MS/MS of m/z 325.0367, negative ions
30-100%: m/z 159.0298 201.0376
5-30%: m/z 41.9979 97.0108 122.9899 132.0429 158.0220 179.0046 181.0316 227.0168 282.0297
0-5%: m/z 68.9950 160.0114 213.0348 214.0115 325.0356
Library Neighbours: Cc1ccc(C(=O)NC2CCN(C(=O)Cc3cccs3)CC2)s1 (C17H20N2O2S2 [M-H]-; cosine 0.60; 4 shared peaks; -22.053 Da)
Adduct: [M-H]-
Formula: C13H9F3N4OS
Fragments: 227.0168 C8H2F3N4O-, 132.0429 C6H4N4-, 122.9899 C6H3OS-, 97.0108 C5H5S-, 41.9979 CNO-
Diagnostic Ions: 41.9979 = cyanate
Rdbe: 10
Smiles: C(F)(F)(F)c1cc2ncc(NC(=O)Cc3cccs3)cn2n1
Instrument: Orbitrap ID-X
Collision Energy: NCE 45
